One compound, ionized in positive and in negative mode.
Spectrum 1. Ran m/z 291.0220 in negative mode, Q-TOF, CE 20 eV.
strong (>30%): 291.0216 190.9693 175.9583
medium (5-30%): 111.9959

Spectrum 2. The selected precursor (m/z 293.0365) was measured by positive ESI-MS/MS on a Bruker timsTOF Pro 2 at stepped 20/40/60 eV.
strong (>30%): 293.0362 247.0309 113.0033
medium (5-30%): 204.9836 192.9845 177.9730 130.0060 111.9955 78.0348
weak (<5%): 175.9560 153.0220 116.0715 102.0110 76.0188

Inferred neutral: 292.0293 from 291.0220 as [M-H]-, 292.0292 from 293.0365 as [M+H]+
What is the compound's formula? C10H13ClN2O4S. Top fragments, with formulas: from the [M+H]+ precursor, 247.0309 C9H12ClN2O2S+; 192.9845 C5H6ClN2O2S+; 177.9730 C5H5ClNO2S+; 111.9955 C5H3ClN+; 78.0348 C5H4N+. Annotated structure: CCCC(NS(=O)(=O)c1cncc(Cl)c1)C(=O)O.
